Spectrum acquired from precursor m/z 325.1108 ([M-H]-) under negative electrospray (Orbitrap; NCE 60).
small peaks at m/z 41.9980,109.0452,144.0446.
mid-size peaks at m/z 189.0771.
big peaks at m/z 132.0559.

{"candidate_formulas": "C17H15FN4O2 (+0.5 ppm), C14H19ClF4N2 (+2.4 ppm), C12H16ClFN8 (+3.2 ppm), C20H14N4O (+4.0 ppm); 26 CHNOPSFCl formulas within 5 ppm", "formula": "C17H15FN4O2", "name": "N-{[(1H-1,3-BENZODIAZOL-2-YL)CARBAMOYL]METHYL}-2-(2-FLUOROPHENYL)ACETAMIDE", "smiles": "c1ccc2[nH]c(NC(=O)CNC(=O)Cc3ccccc3F)nc2c1"}
